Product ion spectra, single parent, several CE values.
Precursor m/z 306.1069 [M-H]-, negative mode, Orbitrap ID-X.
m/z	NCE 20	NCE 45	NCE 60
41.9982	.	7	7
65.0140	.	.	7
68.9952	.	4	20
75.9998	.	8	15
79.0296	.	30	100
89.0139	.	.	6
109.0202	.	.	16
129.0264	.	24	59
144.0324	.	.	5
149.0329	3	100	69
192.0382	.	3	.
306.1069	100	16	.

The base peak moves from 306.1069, C12H15F3N3O3-, at the lowest energy to 79.0296, C4H3N2-, at the highest.
fragments: 149.0329 C5H4F3N2-; 129.0264 C5H3F2N2-; 109.0202 C5H2FN2-; 79.0296 C4H3N2-; 68.9952 CF3-
formula: C12H16F3N3O3
smiles: Cc1c(C(=O)NC2(CCO)CCOC2)n[nH]c1C(F)(F)F
